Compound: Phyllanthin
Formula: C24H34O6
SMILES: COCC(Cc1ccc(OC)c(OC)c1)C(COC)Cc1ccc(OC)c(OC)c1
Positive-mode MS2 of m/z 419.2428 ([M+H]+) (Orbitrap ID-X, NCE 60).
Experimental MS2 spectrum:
Peak: 189.0913 / 2 = C12H13O2+ | Peak: 177.0915 / 6 = C11H13O2+ | Peak: 165.0914 / 3 = C10H13O2+ | Peak: 163.0756 / 4 = C10H11O2+ | Peak: 160.0884 / 2 = C11H12O+ | Peak: 151.0756 / 100 = C9H11O2+ | Peak: 150.0677 / 2 = C9H10O2+ | Peak: 147.0806 / 3 = C10H11O+ | Peak: 146.0728 / 3 = C10H10O+ | Peak: 136.0521 / 10 = C8H8O2+ | Peak: 135.0443 / 3 = C8H7O2+ | Peak: 131.0493 / 3 = C9H7O+ | Peak: 121.0650 / 3 = C8H9O+ | Peak: 108.0571 / 5 = C7H8O+ | Peak: 107.0492 / 8 = C7H7O+ | Peak: 91.0543 / 5 = C7H7+
